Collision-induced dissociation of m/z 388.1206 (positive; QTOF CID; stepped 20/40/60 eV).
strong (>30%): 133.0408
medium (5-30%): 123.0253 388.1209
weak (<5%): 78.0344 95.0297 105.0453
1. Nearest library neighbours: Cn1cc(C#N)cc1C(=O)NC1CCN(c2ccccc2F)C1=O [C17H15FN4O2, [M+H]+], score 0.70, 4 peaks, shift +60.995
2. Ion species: [M+H]+
3. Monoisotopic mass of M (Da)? 387.1132
4. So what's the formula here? C21H14FN5O2
5. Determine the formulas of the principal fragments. 123.0253 C7H4FO+
6. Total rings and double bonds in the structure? 17
7. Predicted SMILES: Cn1c(C#N)ccc1-c1nc(-c2cccc(NC(=O)c3ccccc3F)c2)no1
